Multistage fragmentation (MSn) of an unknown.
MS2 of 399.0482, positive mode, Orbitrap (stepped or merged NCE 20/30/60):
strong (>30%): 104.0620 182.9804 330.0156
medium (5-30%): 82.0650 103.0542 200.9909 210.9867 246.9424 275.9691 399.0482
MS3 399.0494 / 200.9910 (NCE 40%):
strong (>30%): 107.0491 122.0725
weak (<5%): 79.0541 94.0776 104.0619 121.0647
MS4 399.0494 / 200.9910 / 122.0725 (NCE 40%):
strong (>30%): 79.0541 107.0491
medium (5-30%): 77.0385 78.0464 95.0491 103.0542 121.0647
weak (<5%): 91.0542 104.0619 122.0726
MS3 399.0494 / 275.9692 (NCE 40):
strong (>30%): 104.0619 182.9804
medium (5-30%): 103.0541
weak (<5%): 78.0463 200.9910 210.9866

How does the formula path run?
C15H20BrN4O2S+, minus C6H9N3 gives C9H11BrNO2S+
Adduct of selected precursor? [M+H]+. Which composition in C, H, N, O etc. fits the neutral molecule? C15H19BrN4O2S. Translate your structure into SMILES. Cc1cc(Br)cc(C)c1S(=O)(=O)N1CCCC(n2cncn2)C1.
